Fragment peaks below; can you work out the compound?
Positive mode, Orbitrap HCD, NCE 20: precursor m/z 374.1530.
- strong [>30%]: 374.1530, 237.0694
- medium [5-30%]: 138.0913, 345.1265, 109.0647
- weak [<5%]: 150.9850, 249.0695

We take [M+H]+, so the intact neutral weighs 374.1530 - 1.0073 = 373.1457 Da.
Against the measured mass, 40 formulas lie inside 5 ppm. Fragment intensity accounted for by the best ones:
C19H23N3O3S -0.8 ppm, 100%
C13H22F3N3O6 -0.9 ppm, 100%
C14H24ClN7OS +1.5 ppm, 100%
Same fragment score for C19H23N3O3S and C13H22F3N3O6; reported formula C19H23N3O3S (error -0.8 ppm, RDBE 10).
Going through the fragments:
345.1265 C18H21N2O3S+, loss of CH3N
249.0695 C12H13N2O2S+, loss of C7H11NO
237.0694 C11H13N2O2S+, loss of C8H11NO
150.9850 C7H3O2S+, loss of C12H21N3O
138.0913 C8H12NO+, loss of C11H12N2O2S
109.0647 C7H9O+, loss of C12H15N3O2S
Fragments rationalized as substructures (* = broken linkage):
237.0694 *N1CCN(C(=O)c2cc3occc3s2)CC1
150.9850 *C(=O)c1cc2occc2s1
138.0913 *C(=O)C1CC12CCNCC2
The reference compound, O=C(c1cc2occc2s1)N1CCN(C(=O)C2CC23CCNCC3)CC1, has the formula C19H23N3O3S.
